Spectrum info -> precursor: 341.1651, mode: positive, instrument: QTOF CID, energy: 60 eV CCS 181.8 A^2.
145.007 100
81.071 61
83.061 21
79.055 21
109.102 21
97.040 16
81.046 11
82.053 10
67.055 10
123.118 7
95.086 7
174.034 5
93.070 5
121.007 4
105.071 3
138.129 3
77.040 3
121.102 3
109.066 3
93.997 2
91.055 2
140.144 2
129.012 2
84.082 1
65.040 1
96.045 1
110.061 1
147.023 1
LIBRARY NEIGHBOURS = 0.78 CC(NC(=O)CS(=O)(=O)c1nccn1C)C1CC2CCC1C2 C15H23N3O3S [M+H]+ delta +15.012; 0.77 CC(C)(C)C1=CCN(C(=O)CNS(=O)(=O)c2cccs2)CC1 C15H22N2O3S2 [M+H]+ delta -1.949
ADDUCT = [M+H]+
CANDIDATE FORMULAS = C12H22F6N2O2 (-2.1 ppm), C15H24N4O3S (+2.7 ppm), C10H25ClN8OS (+5.2 ppm), C14H23F3N2O4 (-9.3 ppm); 46 CHNOPSFCl formulas within 10 ppm
FORMULA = C15H24N4O3S
FRAGMENTS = 145.007 C4H5N2O2S+, 109.102 C8H13+, 83.061 C4H7N2+, 81.071 C6H9+, 79.055 C6H7+
RDBE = 6
GROUPS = amide; sulfonamide; pyrrolidine; pyrazole
SMILES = Cn1cc(S(=O)(=O)NCC(=O)N2CC(C)(C)C3CCCC32)cn1
